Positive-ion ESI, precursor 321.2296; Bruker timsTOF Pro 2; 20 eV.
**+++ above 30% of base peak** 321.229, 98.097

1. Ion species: [M+H]+
2. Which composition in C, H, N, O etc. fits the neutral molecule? C17H28N4O2
3. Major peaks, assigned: 98.097 C6H12N+
4. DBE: 6
5. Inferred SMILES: CC(C)c1cc(C(=O)N2CCN(C3CCCN(C)C3)CC2)no1
6. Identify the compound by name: 1-(1-methylpiperidin-3-yl)-4-[5-(propan-2-yl)-1,2-oxazole-3-carbonyl]piperazine
